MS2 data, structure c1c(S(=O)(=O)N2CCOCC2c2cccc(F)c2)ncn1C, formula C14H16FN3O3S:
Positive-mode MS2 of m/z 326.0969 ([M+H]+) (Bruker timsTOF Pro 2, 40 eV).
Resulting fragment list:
82.0533,80(C4H6N2+) 83.0611,63(C4H7N2+) 96.0564,42 96.0688,75 97.0651,56 145.0073,100 147.0232,55 188.0498,75
CCS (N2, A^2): 167.2
